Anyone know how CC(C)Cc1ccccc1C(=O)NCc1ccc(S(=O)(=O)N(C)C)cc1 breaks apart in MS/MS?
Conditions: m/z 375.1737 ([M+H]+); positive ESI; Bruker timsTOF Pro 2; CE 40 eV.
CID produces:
91.0544;54 C7H7+
128.0626;22 C10H8+
131.0864;23 C10H11+
134.0972;999 C9H12N+
143.0862;256 C11H11+
161.0967;129 C11H13O+
176.1081;34 C11H14NO+
282.1497;37
